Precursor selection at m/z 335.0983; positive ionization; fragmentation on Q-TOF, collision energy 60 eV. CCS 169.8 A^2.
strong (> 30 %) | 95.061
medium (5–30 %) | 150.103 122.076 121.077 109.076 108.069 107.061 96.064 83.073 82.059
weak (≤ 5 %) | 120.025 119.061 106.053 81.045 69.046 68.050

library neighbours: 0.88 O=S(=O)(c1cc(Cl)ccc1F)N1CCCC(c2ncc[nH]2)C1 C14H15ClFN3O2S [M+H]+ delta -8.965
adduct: [M+H]+
formula: C15H15FN4O2S
precursor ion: C15H16FN4O2S+
groups: nitrile; sulfonamide; benzene ring; piperidine; imidazole; aryl fluoride
smiles: c1(C2CCCN(S(=O)(=O)c3cccc(F)c3C#N)C2)ncc[nH]1
